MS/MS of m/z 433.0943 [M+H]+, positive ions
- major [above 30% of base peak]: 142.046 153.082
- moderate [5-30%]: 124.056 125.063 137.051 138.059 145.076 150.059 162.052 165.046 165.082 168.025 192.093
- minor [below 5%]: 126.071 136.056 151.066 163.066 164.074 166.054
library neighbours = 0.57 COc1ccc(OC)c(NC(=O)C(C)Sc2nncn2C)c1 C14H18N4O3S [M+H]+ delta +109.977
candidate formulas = C11H17F4N8O2PS (+0.3 ppm), C14H14F6N4O5 (+0.4 ppm), C21H19F2N2O2PS (-0.6 ppm), C15H23Cl2FN2O7 (+0.9 ppm), C17H16F4N4O3S (-2.1 ppm); 151 CHNOPSFCl formulas within 5 ppm
formula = C17H16F4N4O3S
precursor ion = C17H17F4N4O3S+
smiles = CN1c2ccc(F)cc2N(CCNC(=O)Nc2ccccc2C(F)(F)F)S1(=O)=O
instrument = Orbitrap ID-X
collision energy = NCE 60%
